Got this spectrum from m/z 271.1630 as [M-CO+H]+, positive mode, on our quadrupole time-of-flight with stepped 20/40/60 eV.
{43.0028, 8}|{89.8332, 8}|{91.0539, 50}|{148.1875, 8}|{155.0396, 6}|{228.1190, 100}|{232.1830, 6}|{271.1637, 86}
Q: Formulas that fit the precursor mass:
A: C8H20F2N8S (+2.2 ppm), C15H20F2N2O2 (+4.5 ppm), C20H23Cl (+6.1 ppm), C8H17F3N8O (+9.7 ppm); 27 CHNOPSFCl formulas within 10 ppm
Q: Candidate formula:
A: C15H20F2N2O2
Q: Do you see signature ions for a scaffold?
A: 91.0539 = benzyl/tropylium
Q: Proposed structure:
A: Cc1ccccc1C1C(=O)NCCN1CCOCC(F)F
